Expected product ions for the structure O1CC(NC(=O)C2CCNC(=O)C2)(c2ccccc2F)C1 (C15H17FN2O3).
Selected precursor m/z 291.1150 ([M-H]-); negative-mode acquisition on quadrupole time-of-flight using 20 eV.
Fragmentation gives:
**major (> 30 %)** 123.057, 241.098
**moderate (5–30 %)** 119.049, 121.041, 147.044, 199.086
**minor (≤ 5 %)** 117.037
